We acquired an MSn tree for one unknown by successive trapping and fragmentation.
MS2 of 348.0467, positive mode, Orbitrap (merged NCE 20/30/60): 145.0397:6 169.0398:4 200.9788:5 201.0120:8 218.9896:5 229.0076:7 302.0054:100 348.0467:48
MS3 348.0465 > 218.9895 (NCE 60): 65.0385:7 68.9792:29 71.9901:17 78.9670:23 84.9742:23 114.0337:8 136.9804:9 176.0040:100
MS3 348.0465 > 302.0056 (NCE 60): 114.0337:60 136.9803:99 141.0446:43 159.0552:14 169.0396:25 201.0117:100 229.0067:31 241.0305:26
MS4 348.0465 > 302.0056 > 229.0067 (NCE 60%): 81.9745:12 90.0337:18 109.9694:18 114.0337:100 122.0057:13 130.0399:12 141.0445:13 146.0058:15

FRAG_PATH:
C15H14N3O3S2+ -(C2H6O)-> C13H8N3O2S2+
Adduct	[M+H]+
Formula	C15H13N3O3S2
Smiles	CCOC(=O)c1cnc(SC)nc1Sc1nc2ccccc2o1
Name	ethyl 4-(1,3-benzoxazol-2-ylsulfanyl)-2-(methylsulfanyl)-5-pyrimidinecarboxylate
